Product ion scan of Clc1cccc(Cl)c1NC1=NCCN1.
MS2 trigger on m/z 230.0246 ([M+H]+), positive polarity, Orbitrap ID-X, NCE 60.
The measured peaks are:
42.0338: 6% [C2H4N+], 44.0495: 100% [C2H6N+], 59.0603: 3%, 123.9948: 4% [C6H3ClN+], 132.9606: 4%, 151.0183: 4% [C8H6ClN+], 159.9714: 11% [C6H4Cl2N+], 171.9716: 7% [C7H4Cl2N+], 172.9668: 4%, 186.9824: 6% [C7H5Cl2N2+], 212.9981: 7% [C9H7Cl2N2+], 230.0246: 4% [C9H10Cl2N3+]
